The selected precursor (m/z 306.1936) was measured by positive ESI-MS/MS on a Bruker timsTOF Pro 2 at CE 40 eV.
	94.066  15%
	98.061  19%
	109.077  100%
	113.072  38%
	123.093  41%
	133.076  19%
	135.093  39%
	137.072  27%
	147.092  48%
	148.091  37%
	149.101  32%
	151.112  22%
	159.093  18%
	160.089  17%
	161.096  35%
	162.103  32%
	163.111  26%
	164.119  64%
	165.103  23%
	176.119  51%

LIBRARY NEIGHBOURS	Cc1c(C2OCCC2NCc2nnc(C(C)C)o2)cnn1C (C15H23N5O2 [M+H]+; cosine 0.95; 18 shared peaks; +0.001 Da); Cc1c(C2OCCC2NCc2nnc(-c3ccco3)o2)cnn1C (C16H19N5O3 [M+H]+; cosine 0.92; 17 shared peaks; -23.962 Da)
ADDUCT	[M+H]+
FORMULA	C15H23N5O2
PRECURSOR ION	C15H24N5O2+
FRAGMENTS	176.119 C10H14N3+; 164.119 C9H14N3+; 162.103 C9H12N3+; 147.092 C9H11N2+; 135.093 C8H11N2+; 123.093 C7H11N2+; 113.072 C5H9N2O+; 109.077 C6H9N2+
GROUPS	secondary amine; pyrazole
SMILES	Cc1nn(C)cc1C1OCCC1NCc1nnc(C(C)C)o1
